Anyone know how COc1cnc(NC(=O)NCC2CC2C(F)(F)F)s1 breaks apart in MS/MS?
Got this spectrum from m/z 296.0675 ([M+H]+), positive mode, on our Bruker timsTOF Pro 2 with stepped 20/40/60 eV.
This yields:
88.009  36 = C2H4N2S+ | 89.006  6 | 113.989  4 | 116.005  55 | 118.000  2 | 131.028  100 | 133.025  5 | 141.984  4 = C4H2N2O2S+ | 157.007  20 = C5H5N2O2S+ | 296.068  19 = C10H13F3N3O2S+
Collision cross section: 163.0
